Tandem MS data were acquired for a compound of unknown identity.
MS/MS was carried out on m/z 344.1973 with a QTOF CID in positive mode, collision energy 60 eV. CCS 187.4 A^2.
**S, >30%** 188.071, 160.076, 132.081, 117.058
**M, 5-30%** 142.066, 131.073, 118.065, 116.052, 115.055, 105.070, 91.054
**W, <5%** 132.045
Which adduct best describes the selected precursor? [M+H]+. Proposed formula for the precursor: C19H26N3O3+. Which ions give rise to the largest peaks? 188.071 C11H10NO2+, 160.076 C10H10NO+, 142.066 C10H8N+, 132.081 C9H10N+, 118.065 C8H8N+, 117.058 C8H7N+, 115.055 C9H7+, 91.054 C7H7+. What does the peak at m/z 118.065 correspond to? C8H8N+. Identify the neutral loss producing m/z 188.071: C8H16N2O. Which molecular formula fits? C19H25N3O3. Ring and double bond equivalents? 9. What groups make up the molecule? amide, lactam, benzene ring. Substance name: N-methyl-2-[1-(1-methyl-2-oxo-1,2,3,4-tetrahydroquinolin-6-yl)-N-(3-methylbut-3-en-1-yl)formamido]acetamide. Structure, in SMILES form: C(CN(CC(=O)NC)C(=O)c1ccc2c(c1)CCC(=O)N2C)C(=C)C.
